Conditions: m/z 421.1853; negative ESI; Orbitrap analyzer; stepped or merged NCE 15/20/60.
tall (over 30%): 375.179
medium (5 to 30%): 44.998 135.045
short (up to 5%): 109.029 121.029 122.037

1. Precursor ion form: [M+HCOO]-
2. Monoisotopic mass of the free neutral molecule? 376.1886
3. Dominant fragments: 375.179 C21H27O6-; 135.045 C8H7O2-; 121.029 C7H5O2-
4. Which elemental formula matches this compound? C21H28O6
5. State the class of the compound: Linear diarylheptanoids
6. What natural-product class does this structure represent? Shikimates and Phenylpropanoids; Diarylheptanoids
7. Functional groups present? phenol, alcohol, methoxy, benzene ring
8. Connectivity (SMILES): COc1cc(CCC(O)CC(O)CCc2ccc(O)c(OC)c2)ccc1O
9. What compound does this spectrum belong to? 1,7-bis(4-hydroxy-3-methoxyphenyl)heptane-3,5-diol
10. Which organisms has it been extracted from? Zingiber officinale, Zingiber ottensii, among others
